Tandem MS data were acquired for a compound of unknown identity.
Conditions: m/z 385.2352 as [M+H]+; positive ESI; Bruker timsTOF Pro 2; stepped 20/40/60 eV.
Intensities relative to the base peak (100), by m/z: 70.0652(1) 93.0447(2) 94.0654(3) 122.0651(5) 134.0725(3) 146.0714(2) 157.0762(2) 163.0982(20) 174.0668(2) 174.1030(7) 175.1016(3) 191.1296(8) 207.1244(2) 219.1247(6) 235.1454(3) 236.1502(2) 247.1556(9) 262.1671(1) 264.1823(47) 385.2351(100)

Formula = C20H28N6O2
Groups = amide, secondary amine, aniline nitrogen, pyrrolidine, pyrimidine
Smiles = c1(C(=O)N(C)C)nc(C)c(C)c(N2CCC(NCc3conc3C3CC3)C2)n1
